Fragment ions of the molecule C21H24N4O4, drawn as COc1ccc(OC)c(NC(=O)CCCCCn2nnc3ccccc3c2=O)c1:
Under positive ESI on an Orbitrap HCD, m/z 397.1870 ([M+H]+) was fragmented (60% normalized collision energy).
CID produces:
major: 69.069 [C5H9+] 96.080 [C6H10N+] 139.062 154.086 [C8H12NO2+] | moderate: 55.054 [C4H7+] 79.054 [C6H7+] 121.028 [C7H5O2+] 217.133
